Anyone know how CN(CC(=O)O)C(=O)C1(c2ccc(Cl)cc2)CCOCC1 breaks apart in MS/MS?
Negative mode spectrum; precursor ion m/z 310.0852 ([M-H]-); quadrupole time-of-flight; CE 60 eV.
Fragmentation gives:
strong (>30%): 111.000 [C6H4Cl-] 88.039 [C3H6NO2-] 159.079 140.027 164.996
medium (5-30%): 127.076 [C7H11O2-] 184.074 204.016 130.032 91.020 [C6H3O-] 83.049 [C5H7O-]
CCS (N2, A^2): 172.7
